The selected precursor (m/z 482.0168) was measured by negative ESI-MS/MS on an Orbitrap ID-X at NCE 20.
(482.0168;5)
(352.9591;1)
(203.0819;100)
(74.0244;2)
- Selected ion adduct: [M-H]-
- Anyone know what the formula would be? C22H18BrN3O3S
- Which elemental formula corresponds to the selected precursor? C22H17BrN3O3S-
- What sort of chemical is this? Organic acids and derivatives / Carboxylic acids and derivatives
- Which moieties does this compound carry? carboxylic acid, amide, benzene ring, indole, thiazole, aryl bromide
- Structure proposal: O=C(Cc1csc(-c2cccc(Br)c2)n1)NC(Cc1c[nH]c2ccccc12)C(=O)O
